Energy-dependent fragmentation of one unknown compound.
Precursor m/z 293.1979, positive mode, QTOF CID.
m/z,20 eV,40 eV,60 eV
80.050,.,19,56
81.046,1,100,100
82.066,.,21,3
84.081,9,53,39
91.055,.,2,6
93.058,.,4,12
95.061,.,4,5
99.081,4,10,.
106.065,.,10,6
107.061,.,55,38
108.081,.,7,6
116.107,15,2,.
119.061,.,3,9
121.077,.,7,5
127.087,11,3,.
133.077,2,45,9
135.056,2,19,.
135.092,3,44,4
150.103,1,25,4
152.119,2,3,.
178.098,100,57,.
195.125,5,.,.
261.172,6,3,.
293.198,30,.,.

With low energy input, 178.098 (C9H12N3O+) is the prominent product ion; with high energy input, 81.046 (C4H5N2+) is.
- Note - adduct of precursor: [M+H]+
- Give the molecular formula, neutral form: C15H24N4O2
- Write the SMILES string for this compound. COCC(NC(=O)N1CCCCC1c1cn[nH]c1)C1CC1
